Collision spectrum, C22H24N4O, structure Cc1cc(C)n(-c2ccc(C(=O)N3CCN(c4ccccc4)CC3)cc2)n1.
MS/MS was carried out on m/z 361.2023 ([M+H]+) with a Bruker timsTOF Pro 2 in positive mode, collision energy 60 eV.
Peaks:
m/z,norm. int.
77.0393,18
103.0547,45
118.0654,20
130.0656,100
144.0807,20
156.0684,23
170.0841,19
171.0919,50
172.0994,25
199.0872,51
